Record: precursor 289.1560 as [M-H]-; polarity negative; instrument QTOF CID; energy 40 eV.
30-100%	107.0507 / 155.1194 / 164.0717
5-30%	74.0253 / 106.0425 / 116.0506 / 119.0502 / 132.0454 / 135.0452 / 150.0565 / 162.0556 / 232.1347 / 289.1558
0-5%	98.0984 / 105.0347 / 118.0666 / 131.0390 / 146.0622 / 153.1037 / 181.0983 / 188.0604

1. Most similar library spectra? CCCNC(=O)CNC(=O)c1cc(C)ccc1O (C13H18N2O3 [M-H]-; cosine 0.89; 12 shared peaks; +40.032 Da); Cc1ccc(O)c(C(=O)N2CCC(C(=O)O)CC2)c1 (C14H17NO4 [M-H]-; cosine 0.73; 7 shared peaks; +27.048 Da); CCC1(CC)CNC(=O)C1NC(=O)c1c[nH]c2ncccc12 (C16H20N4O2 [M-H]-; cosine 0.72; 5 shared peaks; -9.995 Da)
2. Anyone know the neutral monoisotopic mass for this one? 290.1630
3. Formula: C16H22N2O3
4. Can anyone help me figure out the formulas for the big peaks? 164.0717 C9H10NO2-; 155.1194 C8H15N2O-; 107.0507 C7H7O-
5. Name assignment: N-cyclohexyl-2-[(2-hydroxy-5-methylphenyl)formamido]acetamide
6. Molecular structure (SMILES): Cc1ccc(O)c(C(=O)NCC(=O)NC2CCCCC2)c1
